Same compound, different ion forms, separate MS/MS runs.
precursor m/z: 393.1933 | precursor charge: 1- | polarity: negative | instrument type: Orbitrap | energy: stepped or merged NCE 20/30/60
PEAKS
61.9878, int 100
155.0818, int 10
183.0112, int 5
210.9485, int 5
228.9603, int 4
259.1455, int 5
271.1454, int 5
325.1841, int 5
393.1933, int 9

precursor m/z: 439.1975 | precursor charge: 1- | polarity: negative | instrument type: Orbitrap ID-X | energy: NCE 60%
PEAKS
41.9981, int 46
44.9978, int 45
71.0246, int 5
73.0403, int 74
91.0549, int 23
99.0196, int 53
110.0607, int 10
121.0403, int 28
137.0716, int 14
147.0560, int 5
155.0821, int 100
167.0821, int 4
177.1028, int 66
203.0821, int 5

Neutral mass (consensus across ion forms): 394.2006 from 393.1933 as [M-H]-, 394.1993 from 439.1975 as [M+HCOO]-
Formula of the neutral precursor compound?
C22H26N4O3
Formula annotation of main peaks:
from the [M+HCOO]- precursor, 177.1028 C10H13N2O-; 155.0821 C7H11N2O2-; 99.0196 C3H3N2O2-; 73.0403 C2H5N2O-; 41.9981 CNO-
Candidate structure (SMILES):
O=C(CNC(=O)C1CCCN(C(=O)c2ccncc2)C1)NCCc1ccccc1
